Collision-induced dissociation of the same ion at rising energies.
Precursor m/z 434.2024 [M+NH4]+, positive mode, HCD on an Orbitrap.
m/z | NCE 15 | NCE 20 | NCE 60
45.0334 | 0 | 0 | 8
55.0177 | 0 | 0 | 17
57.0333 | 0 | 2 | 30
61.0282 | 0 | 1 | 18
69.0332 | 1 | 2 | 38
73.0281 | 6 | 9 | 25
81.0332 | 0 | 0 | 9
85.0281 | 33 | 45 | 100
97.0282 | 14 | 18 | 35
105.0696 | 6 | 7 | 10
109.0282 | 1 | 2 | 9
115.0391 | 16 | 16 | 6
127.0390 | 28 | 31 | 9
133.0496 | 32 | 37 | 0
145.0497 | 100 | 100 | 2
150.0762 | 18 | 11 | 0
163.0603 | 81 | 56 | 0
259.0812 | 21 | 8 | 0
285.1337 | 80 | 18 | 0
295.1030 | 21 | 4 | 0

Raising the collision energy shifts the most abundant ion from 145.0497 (C6H9O4+) to 85.0281 (C4H5O2+).
{"fragments": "295.1030 C11H19O9+; 285.1337 C14H21O6+; 259.0812 C11H15O7+; 163.0603 C6H11O5+; 145.0497 C6H9O4+; 133.0496 C5H9O4+; 127.0390 C6H7O3+; 115.0391 C5H7O3+", "formula": "C19H28O10", "class": "Organooxygen compounds / Carbohydrates and carbohydrate conjugates", "smiles": "OC1COC(OCC2OC(OCCc3ccccc3)C(O)C(O)C2O)C(O)C1O", "name": "2-Phenylethyl beta-primeveroside"}
